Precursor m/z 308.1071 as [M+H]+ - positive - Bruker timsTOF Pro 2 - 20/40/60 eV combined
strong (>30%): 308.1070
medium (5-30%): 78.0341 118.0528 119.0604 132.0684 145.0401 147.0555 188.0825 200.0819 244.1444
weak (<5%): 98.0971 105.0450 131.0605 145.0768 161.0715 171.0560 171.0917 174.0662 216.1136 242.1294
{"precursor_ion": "C14H18N3O3S+", "formula": "C14H17N3O3S", "name": "4-{imidazo[1,2-a]pyridine-3-carbonyl}-2,2-dimethyl-1lambda6-thiomorpholine-1,1-dione", "smiles": "CC1(C)CN(C(=O)c2cnc3ccccn23)CCS1(=O)=O"}
